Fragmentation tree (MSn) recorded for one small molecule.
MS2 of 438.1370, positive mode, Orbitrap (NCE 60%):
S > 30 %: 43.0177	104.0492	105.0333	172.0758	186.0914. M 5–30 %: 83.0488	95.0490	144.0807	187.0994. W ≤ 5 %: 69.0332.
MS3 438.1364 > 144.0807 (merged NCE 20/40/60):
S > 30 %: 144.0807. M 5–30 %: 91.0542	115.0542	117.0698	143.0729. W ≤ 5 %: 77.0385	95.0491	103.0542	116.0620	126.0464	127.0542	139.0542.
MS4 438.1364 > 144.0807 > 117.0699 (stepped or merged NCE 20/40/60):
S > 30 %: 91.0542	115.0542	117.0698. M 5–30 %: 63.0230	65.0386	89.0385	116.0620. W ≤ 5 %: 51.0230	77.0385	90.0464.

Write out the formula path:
C24H24NO5S+ -(C14H14O5S)-> C10H10N+ -(CHN)-> C9H9+
Q: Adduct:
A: [M+H]+
Q: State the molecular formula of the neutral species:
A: C24H23NO5S
Q: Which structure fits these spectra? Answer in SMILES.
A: c12sccc1c(OCCc1nc(-c3ccccc3)oc1C)ccc2CC(OC)C(=O)O
Q: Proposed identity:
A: Aleglitazar
